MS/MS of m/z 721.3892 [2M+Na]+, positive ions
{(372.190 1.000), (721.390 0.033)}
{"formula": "C18H27N3O4", "precursor_ion": "C36H54N6NaO8+", "fragments": "372.190 C18H27N3NaO4+", "instrument": "Bruker timsTOF Pro 2", "collision_energy": "stepped 20/40/60 eV", "ccs": "272.2"}
